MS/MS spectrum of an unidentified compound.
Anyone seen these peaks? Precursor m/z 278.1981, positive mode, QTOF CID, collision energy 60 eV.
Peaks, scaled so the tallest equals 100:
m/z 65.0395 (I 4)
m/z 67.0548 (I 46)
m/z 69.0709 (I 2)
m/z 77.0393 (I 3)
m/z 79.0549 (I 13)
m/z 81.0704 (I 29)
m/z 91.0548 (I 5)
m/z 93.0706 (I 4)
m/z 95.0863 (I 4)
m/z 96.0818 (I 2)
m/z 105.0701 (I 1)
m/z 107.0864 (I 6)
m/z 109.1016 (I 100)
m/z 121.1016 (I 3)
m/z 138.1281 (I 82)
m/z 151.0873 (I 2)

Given [M+H]+, one obtains M = 278.1981 - 1.0073 = 277.1908 Da.
Filtering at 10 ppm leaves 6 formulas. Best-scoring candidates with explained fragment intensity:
C14H23N5O +2.0 ppm, 98%
C11H24FN5O2 -2.1 ppm, 87%
C12H28N3O2P -3.9 ppm, 87%
The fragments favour C14H23N5O (+2.0 ppm; RDBE 6).
The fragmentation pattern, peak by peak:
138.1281 C9H16N+, loss of C5H8N4O
109.1016 C8H13+, loss of C6H11N5O
107.0864 C8H11+, loss of C6H13N5O
93.0706 C7H9+, loss of C7H15N5O
91.0548 C7H7+, loss of C7H17N5O
81.0704 C6H9+, loss of C8H15N5O
79.0549 C6H7+, loss of C8H17N5O
67.0548 C5H7+, loss of C9H17N5O
65.0395 C5H5+, loss of C9H19N5O
Here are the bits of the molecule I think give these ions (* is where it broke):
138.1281 *C1NCCC2CCCCC21
109.1016 *CCC1CCCCC1*
107.0864 *CCC1CCCCC1*
93.0706 *CC1CCCCC1*
Correct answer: Cn1cc(CNC(=O)C2NCCC3CCCCC32)nn1 with formula C14H23N5O
